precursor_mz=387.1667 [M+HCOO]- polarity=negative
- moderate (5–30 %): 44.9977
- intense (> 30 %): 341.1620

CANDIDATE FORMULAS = C14H26F3N2O2P (+0.3 ppm), C12H23N8O2P (+1.0 ppm), C18H22N4O3 (-2.0 ppm), C9H24FN8O3P (-2.4 ppm), C11H22N10OS (-4.0 ppm); 26 CHNOPSFCl formulas within 5 ppm
FORMULA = C18H22N4O3
PRECURSOR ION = C19H23N4O5-
SMILES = c12ncc(C(=O)NC3CC(Cn4cccn4)CC3O)cc1CCCO2
INSTRUMENT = Orbitrap ID-X
COLLISION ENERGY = NCE 15%
